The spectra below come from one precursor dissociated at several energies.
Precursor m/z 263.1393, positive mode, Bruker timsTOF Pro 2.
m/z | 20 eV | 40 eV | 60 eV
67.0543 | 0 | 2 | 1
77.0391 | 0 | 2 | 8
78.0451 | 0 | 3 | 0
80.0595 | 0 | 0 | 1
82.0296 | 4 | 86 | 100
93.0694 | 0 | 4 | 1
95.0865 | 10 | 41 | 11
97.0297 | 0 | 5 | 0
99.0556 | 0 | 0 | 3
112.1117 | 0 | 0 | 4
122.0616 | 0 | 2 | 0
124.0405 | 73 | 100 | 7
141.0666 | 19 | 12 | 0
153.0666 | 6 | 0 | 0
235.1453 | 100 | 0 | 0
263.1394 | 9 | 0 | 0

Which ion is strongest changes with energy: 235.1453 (C13H19N2O2+) at the low end, 82.0296 (C4H4NO+) at the high end.
Q: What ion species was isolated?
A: [M+H-CH3OH]+
Q: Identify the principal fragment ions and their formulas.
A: 235.1453 C13H19N2O2+, 141.0666 C6H9N2O2+, 124.0405 C6H6NO2+, 95.0865 C7H11+, 82.0296 C4H4NO+
Q: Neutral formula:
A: C15H22N2O4
Q: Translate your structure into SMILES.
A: COC(=O)C1(CNC(=O)c2c(C)noc2C)CCCCC1
